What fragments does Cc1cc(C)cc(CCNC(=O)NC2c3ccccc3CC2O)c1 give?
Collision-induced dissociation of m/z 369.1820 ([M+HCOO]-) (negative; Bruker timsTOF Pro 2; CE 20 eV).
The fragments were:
"m/z","rel_int"
"130.0654","77"
"148.0760","12"
"173.0718","3"
"305.1659","100"
"323.1763","60"
"369.1830","8"
CCS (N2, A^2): 193.3
